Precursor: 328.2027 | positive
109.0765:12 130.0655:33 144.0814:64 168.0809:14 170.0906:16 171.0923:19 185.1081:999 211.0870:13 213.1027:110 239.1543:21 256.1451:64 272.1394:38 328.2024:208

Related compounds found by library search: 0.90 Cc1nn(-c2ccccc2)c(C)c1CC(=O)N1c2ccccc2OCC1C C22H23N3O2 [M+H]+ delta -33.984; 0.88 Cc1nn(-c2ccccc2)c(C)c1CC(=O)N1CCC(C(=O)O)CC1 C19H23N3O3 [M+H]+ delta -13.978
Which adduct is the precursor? [M+H]+
Candidate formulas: C19H25N3O2 (+2.3 ppm), C9H26FN9OS (-3.3 ppm), C11H29N5O4S (+4.3 ppm), C14H26ClN7 (+4.9 ppm); 27 CHNOPSFCl formulas within 10 ppm
Which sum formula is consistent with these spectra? C19H25N3O2
Structural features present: amide, benzene ring, morpholine, pyrazole
Annotated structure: Cc1nn(-c2ccccc2)c(C)c1CC(=O)N1CCOCC1(C)C
Which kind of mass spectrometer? Bruker timsTOF Pro 2
CE: 40 eV
Collision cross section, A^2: 185.8
